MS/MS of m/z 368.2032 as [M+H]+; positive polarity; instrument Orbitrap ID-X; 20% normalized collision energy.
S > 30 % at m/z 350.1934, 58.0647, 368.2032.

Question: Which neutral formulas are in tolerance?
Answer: C14H29N3O8 (+1.2 ppm), C16H26FN7S (+1.3 ppm), C23H29NOS (-2.9 ppm), C13H24F3N7O2 (+4.3 ppm); 20 CHNOPSFCl formulas within 5 ppm
Question: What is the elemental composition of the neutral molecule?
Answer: C23H29NOS
Question: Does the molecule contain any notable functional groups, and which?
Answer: alcohol, tertiary amine, thioether, benzene ring
Question: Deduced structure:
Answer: CN(C)CC1CCCCC1C1(O)c2ccccc2CSc2ccccc21
